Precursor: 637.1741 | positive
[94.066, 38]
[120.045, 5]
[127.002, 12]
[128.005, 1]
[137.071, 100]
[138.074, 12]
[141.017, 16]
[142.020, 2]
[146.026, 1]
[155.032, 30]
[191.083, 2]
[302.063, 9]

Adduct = [2M+H]+
Formula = C16H15FN2O2S
Fragments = 155.032 C8H8FS+, 141.017 C7H6FS+, 137.071 C7H9N2O+, 120.045 C7H6NO+, 94.066 C6H8N+
Rdbe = 10
Smiles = c1(C(N)=O)cccc(NC(=O)CCSc2ccc(F)cc2)c1
Instrument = Bruker timsTOF Pro 2
Collision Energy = 60 eV
Ccs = 241.1
